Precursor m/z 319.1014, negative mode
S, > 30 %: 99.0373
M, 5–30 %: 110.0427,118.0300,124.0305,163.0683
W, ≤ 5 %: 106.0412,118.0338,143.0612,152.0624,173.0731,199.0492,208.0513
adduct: [M-H]-
formula: C15H14F2N4O2
precursor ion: C15H13F2N4O2-
rdbe: 10
smiles: Cc1[nH]nc(C(=O)NC2CCN(c3ccccc3F)C2=O)c1F
name: 4-fluoro-N-[1-(2-fluorophenyl)-2-oxopyrrolidin-3-yl]-5-methyl-1H-pyrazole-3-carboxamide
instrument: Bruker timsTOF Pro 2
collision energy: 40 eV
ccs: 178.0
